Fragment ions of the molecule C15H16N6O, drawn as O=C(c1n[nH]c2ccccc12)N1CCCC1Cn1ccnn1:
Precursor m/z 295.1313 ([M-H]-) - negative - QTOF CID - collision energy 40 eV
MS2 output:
+++ [over 30%]: 117.0451 / 68.0245
++ [5 to 30%]: 226.0987 / 116.0261
+ [up to 5%]: 160.0529 / 145.0418 / 144.0324 / 90.0345 / 88.0309
CCS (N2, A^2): 167.8
